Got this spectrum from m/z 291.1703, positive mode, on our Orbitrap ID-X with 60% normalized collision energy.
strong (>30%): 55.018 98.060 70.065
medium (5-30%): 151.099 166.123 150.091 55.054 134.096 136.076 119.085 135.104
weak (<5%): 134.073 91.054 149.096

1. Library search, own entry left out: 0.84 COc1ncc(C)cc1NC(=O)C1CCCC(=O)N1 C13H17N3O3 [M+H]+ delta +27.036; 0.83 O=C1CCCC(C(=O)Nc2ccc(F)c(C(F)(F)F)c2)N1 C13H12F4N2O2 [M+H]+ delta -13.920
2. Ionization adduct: [M+H]+
3. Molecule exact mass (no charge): 290.1630
4. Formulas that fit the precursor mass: C16H22N2O3 (-0.1 ppm), C9H22N8OS (-2.4 ppm), C10H23N6O2P (+3.5 ppm), C13H23FN2O4 (-4.0 ppm), C11H22F4N2O2 (+4.4 ppm); 7 CHNOPSFCl formulas within 5 ppm
5. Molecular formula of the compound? C16H22N2O3
6. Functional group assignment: amide; lactam; methoxy; benzene ring
7. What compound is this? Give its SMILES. C1(C(=O)Nc2c(C)cc(OC)c(C)c2C)CCCC(=O)N1
